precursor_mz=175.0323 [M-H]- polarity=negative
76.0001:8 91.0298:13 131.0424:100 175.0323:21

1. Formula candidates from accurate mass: C6H6F2N2O2 (-0.9 ppm), C11H9Cl (+1.7 ppm), C7H10FO2P (-3.8 ppm); 4 CHNOPSFCl formulas within 5 ppm
2. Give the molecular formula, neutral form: C6H6F2N2O2
3. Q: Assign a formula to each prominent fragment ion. 131.0424 C5H5F2N2-; 91.0298 C5H3N2-
4. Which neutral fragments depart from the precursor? CO2 (carbon dioxide) to 131.0424
5. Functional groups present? carboxylic acid, pyrazole
6. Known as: 3-(DIFLUOROMETHYL)-1-METHYL-1H-PYRAZOLE-4-CARBOXYLIC ACID
7. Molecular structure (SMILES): n1c(C(F)F)c(C(=O)O)cn1C
8. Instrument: Orbitrap ID-X
9. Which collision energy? 15% (normalized)
